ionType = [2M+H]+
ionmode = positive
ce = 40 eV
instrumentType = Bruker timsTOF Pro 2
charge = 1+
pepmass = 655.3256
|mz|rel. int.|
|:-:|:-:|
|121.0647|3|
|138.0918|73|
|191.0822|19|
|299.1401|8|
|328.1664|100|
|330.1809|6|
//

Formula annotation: C18H21N3O3
Annotate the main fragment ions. 328.1664 C18H22N3O3+; 191.0822 C10H11N2O2+; 138.0918 C8H12NO+
Name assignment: rac-N-[(3aR,7aS)-2-oxo-octahydro-1H-indol-3a-yl]-1-oxo-1,2,3,4-tetrahydroisoquinoline-4-carboxamide
Annotated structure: O=C1CC2(NC(=O)C3CNC(=O)c4ccccc43)CCCCC2N1
